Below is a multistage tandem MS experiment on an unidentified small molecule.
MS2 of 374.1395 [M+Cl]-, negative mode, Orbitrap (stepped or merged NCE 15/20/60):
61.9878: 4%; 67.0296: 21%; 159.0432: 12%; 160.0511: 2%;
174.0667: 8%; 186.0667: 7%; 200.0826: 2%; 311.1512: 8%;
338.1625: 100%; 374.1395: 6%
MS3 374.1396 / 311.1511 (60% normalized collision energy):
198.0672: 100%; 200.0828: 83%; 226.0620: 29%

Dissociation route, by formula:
C18H21ClN5O2-, minus CH2ClN gives C17H19N4O2-
Q: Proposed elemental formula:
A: C18H21N5O2
Q: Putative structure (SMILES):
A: COc1cccc2c(NC3CC(Cn4ccnc4)CC3O)ncnc12
